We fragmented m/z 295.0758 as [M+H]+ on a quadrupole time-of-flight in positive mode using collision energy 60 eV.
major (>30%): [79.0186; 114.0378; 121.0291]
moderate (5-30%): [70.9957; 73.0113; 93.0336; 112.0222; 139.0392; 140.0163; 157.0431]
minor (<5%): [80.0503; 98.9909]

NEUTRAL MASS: 294.0674
PRECURSOR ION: C13H15N2O4S+
FRAGMENTS: 121.0291 C7H5O2+; 114.0378 C5H8NS+; 79.0186 C5H3O+
FORMULA: C13H14N2O4S
RDBE: 8
GROUPS: carboxylic acid, amide, furan, thiazole
SMILES: Cc1nc(C)c(C(=O)NCc2cc(C(=O)O)c(C)o2)s1
